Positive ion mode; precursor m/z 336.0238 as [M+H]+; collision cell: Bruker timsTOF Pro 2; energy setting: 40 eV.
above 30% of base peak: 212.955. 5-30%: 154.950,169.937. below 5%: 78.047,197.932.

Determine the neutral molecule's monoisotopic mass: 335.0157. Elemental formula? C15H14BrNO3. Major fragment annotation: 212.955 C8H6BrO2+, 169.937 C6H3BrO+, 154.950 C6H4Br+, 78.047 C6H6+. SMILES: Oc1ccc(NC(=O)c2ccc(Br)cc2OC)c(C)c1. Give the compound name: 4-bromo-N-(4-hydroxy-2-methylphenyl)-2-methoxybenzamide.
